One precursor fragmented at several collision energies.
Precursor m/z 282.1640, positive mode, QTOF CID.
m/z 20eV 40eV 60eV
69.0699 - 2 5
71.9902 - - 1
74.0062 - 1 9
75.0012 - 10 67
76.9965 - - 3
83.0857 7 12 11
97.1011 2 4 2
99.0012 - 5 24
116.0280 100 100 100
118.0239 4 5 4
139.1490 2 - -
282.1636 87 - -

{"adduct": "[M+H]+", "fragments": "116.0280 C3H6N3S+, 99.0012 C3H3N2S+, 83.0857 C6H11+", "formula": "C14H23N3OS", "smiles": "CCCCC1CCC(C(=O)Nc2nnc(C)s2)CC1", "name": "4-butyl-N-(5-methyl-1,3,4-thiadiazol-2-yl)cyclohexane-1-carboxamide"}
